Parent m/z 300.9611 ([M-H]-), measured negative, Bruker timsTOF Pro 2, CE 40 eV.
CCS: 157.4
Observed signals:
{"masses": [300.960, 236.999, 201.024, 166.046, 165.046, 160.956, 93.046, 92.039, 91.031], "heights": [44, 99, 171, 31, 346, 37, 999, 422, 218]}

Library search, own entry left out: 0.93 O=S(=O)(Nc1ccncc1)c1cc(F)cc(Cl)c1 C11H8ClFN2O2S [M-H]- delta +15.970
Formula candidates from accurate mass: C11H8Cl2N2O2S (+0.1 ppm), C6H11Cl2F2O5P (-1.8 ppm), C14H6O4S2 (-7.9 ppm); 59 CHNOPSFCl formulas within 10 ppm
Formula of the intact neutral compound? C11H8Cl2N2O2S
Compound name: 2,5-dichloro-N-(pyridin-3-yl)benzene-1-sulfonamide
Annotation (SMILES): O=S(=O)(Nc1cccnc1)c1cc(Cl)ccc1Cl
